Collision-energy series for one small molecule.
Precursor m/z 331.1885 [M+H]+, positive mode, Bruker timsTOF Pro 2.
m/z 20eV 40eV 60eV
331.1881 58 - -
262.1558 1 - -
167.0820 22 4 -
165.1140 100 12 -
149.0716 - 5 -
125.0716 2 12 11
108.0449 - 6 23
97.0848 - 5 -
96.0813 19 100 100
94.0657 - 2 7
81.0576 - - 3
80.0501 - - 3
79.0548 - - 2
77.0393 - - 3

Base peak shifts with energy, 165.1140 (C8H13N4+) first, then 96.0813 (C6H10N+) at the top of the ramp.
Fragments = 167.0820 C8H11N2O2+, 165.1140 C8H13N4+, 125.0716 C6H9N2O+, 108.0449 C6H6NO+, 96.0813 C6H10N+
Formula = C16H22N6O2
Smiles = c1ncn(CCN2CCC(Oc3ccnc(CNC(C)=O)c3)C2)n1
